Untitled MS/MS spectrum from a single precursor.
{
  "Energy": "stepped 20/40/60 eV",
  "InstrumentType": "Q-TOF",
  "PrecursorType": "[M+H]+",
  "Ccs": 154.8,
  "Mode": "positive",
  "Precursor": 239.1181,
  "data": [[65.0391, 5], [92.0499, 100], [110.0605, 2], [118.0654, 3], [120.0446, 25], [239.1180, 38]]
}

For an [M+H]+ ion, the uncharged species has mass 239.1181 - 1.0073 = 238.1108 Da.
Of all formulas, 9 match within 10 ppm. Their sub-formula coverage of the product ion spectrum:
C15H14N2O +0.9 ppm, 100%
C12H15FN2O2 -3.9 ppm, 100%
C8H11FN8 +7.4 ppm, 80%
Result: C15H14N2O (+0.9 ppm, RDBE 10). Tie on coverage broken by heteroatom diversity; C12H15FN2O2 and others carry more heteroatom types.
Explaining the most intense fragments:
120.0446 C7H6NO+, loss of C8H9N
118.0654 C8H8N+, loss of C7H7NO
92.0499 C6H6N+, loss of C9H9NO
Parts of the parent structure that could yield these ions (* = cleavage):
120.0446 *C(=O)c1cccc(C)n1
118.0654 *N1CCc2ccccc21
92.0499 *c1cccc(C)n1
In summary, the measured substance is Cc1cccc(C(=O)N2CCc3ccccc32)n1, of composition C15H14N2O.
